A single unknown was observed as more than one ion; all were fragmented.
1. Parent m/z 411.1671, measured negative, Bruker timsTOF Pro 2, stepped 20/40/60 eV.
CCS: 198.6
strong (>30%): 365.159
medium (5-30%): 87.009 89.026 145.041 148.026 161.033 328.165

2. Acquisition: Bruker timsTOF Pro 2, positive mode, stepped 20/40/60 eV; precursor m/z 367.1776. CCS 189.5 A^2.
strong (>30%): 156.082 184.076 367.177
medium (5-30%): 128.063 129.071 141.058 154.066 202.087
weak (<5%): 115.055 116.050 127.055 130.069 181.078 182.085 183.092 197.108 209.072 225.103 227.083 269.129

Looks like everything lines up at 366.1689 from 411.1671 as [M+HCOO]-, 366.1703 from 367.1776 as [M+H]+ neutral.
- Formula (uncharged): C20H22N4O3
- Top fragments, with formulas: from the [M+H]+ precursor, 225.103 C14H13N2O+; 184.076 C12H10NO+; 156.082 C11H10N+; 154.066 C11H8N+; 141.058 C10H7N+
- Which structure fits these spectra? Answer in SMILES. CCc1nnc(C2CC(O)CN2C(=O)c2cc3cc(C)ccc3nc2C)o1
